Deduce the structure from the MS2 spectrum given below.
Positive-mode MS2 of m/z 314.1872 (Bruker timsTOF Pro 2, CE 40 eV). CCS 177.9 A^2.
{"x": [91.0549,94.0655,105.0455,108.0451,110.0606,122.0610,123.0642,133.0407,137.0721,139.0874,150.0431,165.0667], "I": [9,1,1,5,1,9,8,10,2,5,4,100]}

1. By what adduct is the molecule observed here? [M+H]+
2. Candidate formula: C18H23N3O2
3. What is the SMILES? c1cccc(C(NC(=O)NCc2ccc(OC)nc2)C(C)C)c1
